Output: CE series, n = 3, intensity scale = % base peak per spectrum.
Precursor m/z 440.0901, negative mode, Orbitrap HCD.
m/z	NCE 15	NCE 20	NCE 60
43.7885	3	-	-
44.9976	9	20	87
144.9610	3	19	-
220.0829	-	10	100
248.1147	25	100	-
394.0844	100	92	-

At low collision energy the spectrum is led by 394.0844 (C17H18Cl2N5O2-); at high energy, 220.0829 (C9H10N5O2-) takes over.
Which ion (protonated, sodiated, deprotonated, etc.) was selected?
[M+HCOO]-
Give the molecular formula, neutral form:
C17H19Cl2N5O2
Chemical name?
1-(2,5-dichlorobenzoyl)-N-[(4,5-dimethyl-4H-1,2,4-triazol-3-yl)methyl]pyrrolidine-2-carboxamide
Inferred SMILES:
C1CC(C(=O)NCc2nnc(C)n2C)N(C(=O)c2cc(Cl)ccc2Cl)C1
